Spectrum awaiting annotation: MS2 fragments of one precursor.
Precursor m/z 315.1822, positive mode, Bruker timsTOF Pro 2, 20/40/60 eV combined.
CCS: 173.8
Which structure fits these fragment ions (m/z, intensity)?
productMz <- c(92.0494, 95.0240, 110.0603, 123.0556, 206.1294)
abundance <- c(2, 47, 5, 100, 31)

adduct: [M+H]+
neutral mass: 314.1743
precursor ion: C17H23N4O2+
fragments: 206.1294 C11H16N3O+, 123.0556 C6H7N2O+, 95.0240 C4H3N2O+
formula: C17H22N4O2
rdbe: 9
groups: amide, pyridine, piperidine, pyrazole
name: 2-{[1-(1-ethyl-1H-pyrazole-4-carbonyl)piperidin-4-yl]oxy}-6-methylpyridine
smiles: CCn1cc(C(=O)N2CCC(Oc3cccc(C)n3)CC2)cn1
